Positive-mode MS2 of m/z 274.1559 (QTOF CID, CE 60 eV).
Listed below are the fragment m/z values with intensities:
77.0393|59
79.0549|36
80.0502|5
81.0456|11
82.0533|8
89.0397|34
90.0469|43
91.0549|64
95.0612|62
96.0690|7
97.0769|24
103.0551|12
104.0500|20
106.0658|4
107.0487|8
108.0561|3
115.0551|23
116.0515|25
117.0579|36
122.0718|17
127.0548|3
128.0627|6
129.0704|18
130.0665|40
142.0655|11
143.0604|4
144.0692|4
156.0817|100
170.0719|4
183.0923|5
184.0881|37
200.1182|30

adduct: [M+H]+
formula: C15H19N3O2
smiles: CCOC(C(=O)Nc1cc(C)nn1C)c1ccccc1
